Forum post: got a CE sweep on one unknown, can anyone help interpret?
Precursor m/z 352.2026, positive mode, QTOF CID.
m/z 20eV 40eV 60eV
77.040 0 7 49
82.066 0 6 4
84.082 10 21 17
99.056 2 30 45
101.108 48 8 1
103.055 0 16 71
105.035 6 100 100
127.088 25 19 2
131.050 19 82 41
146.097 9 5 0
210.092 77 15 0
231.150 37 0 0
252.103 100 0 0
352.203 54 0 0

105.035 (C7H5O+) becomes the base peak at high energy, while 252.103 (C16H14NO2+) holds that role at low energy.
adduct: [M+H]+
formula: C21H25N3O2
smiles: NC1CCN(C(=O)CC(NC(=O)c2ccccc2)c2ccccc2)CC1
